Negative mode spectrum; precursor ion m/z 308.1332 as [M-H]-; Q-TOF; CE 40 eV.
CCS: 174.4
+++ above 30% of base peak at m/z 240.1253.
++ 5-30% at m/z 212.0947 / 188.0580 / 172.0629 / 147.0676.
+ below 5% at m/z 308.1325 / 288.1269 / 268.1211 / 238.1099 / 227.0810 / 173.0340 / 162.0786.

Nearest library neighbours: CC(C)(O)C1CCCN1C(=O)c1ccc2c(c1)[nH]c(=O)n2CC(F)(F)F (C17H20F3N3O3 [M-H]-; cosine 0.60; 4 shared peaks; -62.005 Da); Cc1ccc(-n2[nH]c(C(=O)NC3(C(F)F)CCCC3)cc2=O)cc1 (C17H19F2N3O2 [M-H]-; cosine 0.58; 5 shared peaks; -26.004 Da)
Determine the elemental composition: C14H17F2N5O
Proposed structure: Cn1ccnc1-c1cc(NC(=O)C2(C(F)F)CCCC2)[nH]n1
